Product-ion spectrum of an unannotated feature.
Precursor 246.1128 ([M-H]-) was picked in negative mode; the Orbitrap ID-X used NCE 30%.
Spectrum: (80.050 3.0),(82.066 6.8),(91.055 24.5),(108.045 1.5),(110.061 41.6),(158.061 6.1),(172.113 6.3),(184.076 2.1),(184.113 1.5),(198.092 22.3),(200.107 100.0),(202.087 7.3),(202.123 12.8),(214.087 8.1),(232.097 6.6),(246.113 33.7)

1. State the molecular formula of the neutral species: C14H17NO3
2. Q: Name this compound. 1-(3-METHYLBENZOYL)PIPERIDINE-2-CARBOXYLIC ACID
3. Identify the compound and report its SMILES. Cc1cccc(C(=O)N2CCCCC2C(=O)O)c1
